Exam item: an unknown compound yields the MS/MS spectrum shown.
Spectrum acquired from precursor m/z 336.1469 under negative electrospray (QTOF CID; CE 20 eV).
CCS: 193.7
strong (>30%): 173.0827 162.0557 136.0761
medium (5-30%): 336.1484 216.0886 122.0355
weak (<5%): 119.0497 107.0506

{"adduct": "[M-H]-", "formula": "C18H19N5O2", "smiles": "Cc1cc(NC(=O)NCCc2cccc(O)c2)n(-c2ccccn2)n1"}
